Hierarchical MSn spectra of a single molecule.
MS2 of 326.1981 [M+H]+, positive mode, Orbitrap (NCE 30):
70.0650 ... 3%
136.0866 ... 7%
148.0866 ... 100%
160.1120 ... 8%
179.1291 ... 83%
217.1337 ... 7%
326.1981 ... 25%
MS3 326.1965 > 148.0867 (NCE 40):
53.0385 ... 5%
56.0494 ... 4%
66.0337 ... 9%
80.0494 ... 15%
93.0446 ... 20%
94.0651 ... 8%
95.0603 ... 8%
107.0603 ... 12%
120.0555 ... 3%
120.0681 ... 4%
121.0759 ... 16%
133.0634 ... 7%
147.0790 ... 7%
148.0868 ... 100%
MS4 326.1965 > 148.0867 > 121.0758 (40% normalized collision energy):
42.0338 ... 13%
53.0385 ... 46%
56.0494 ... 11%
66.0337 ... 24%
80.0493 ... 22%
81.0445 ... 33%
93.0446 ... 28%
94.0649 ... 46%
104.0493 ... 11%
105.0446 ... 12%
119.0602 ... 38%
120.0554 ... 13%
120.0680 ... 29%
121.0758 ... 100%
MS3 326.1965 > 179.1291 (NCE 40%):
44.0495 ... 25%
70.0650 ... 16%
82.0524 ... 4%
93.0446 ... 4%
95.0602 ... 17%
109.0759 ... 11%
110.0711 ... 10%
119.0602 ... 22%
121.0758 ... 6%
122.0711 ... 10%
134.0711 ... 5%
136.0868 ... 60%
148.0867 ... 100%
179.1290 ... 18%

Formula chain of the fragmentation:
C18H24N5O+ -(C10H14N2O)-> C8H10N3+ -(CHN)-> C7H9N2+
C18H24N5O+ -(C9H9NO)-> C9H15N4+
Q: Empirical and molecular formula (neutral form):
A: C18H23N5O
Q: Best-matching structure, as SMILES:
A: Cc1cc(C)cc(NC(=O)N(C)C2CN(c3ccc(C)nn3)C2)c1
